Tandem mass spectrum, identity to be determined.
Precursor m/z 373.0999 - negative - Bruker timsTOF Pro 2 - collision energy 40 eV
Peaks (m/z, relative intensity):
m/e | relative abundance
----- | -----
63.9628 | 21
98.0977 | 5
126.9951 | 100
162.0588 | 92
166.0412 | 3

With [M-H]- as the ion type, we get M = 373.0999 + 1.0073 = 374.1072.
Formula: C16H23ClN2O4S, +1.3 ppm, RDBE 6 (one of 140 candidates at 10 ppm).
Given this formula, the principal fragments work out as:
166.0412 C9H9ClN-, loss of C7H13NO4S
162.0588 C6H12NO2S-, loss of C10H10ClNO2
126.9951 C6H4ClO-, loss of C10H18N2O3S
98.0977 C6H12N-, loss of C10H10ClNO4S
63.9628 O2S-, loss of C16H22ClN2O2
These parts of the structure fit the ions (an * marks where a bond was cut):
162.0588 *N1CCS(=O)(=O)CCC1C
126.9951 *Oc1ccc(Cl)cc1
Confirmed: CC(CNC(=O)N1CCS(=O)(=O)CCC1C)Oc1ccc(Cl)cc1 (C16H23ClN2O4S).
